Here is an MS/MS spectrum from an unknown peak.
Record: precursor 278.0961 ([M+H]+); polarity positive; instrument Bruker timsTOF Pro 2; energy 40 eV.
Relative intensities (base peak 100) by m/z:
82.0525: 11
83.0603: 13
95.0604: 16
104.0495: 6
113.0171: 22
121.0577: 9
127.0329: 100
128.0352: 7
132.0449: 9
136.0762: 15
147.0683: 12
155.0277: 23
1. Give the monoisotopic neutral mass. 277.0885
2. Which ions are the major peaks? 155.0277 C6H7N2OS+, 147.0683 C9H9NO+, 136.0762 C8H10NO+, 132.0449 C8H6NO+, 127.0329 C5H7N2S+, 113.0171 C4H5N2S+, 83.0603 C4H7N2+, 82.0525 C4H6N2+
3. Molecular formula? C13H15N3O2S
4. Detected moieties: amide; methoxy; thioether; benzene ring; imidazole
5. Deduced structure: COc1ccc(NC(=O)CSc2nccn2C)cc1
6. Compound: N-(4-methoxyphenyl)-2-[(1-methyl-1H-imidazol-2-yl)sulfanyl]acetamide
